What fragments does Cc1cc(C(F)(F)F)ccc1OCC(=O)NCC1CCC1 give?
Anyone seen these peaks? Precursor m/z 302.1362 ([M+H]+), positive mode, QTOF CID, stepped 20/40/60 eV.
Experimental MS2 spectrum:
189.0531:999[C9H8F3O+] 159.0425:662[C8H6F3+] 302.1364:535[C15H19F3NO2+] 109.0457:283 234.0744:187[C10H11F3NO2+] 141.0518:70 161.0581:62[C8H8F3+] 119.0300:41 139.0363:39 112.0766:38[C6H10NO+] 126.0923:31[C7H12NO+] 127.0997:30[C7H13NO+]
